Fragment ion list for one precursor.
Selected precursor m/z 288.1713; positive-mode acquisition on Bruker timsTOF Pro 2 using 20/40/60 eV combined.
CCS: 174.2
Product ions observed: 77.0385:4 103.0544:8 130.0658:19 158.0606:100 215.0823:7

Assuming [M+H]+, subtracting the adduct gives 288.1713 - 1.0073 = 287.1640 Da for the neutral.
Candidates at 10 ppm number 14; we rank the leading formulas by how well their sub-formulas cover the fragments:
C16H21N3O2 +2.3 ppm, 100%
C7H23FN7O2P +1.9 ppm, 97%
C9H18FN9O +7.6 ppm, 81%
C11H22ClN7 +5.2 ppm, 80%
C8H23ClFN7O +1.3 ppm, 77%
With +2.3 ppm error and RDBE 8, C16H21N3O2 fits the fragments better than the alternatives.
How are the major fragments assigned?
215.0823 C12H11N2O2+, loss of C4H11N
158.0606 C10H8NO+, loss of C6H14N2O
130.0658 C9H8N+, loss of C7H14N2O2; indolylmethyl (quinolinium)
77.0385 C6H5+, loss of C10H17N3O2; phenyl
With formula C16H21N3O2, the structure that explains the spectrum is Cc1[nH]c2ccccc2c1C(=O)NCC(=O)NC(C)(C)C.
